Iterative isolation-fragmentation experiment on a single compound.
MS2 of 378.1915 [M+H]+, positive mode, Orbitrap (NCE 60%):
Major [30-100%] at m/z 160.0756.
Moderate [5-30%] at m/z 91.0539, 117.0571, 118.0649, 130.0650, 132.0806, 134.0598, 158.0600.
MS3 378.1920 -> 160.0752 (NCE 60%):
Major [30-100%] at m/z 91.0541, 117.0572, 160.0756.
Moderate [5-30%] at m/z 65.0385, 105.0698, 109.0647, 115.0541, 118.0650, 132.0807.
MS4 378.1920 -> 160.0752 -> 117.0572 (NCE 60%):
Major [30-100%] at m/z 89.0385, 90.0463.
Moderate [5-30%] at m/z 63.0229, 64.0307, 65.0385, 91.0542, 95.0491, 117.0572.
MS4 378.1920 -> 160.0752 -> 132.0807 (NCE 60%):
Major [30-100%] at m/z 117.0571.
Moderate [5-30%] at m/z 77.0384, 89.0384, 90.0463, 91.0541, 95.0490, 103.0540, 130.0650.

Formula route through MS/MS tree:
C21H24N5O2+ -(C11H14N4O)-> C10H10NO+ -(C2H3O)-> C8H7N+
C21H24N5O2+ -(C11H14N4O)-> C10H10NO+ -(CO)-> C9H10N+
Write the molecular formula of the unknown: C21H23N5O2
Top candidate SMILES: COc1cccc(N2CCN(C(=O)c3cn(-c4ccc(C)cc4)nn3)CC2)c1
Which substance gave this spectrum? 1-(3-methoxyphenyl)-4-[1-(4-methylphenyl)-1H-1,2,3-triazole-4-carbonyl]piperazine
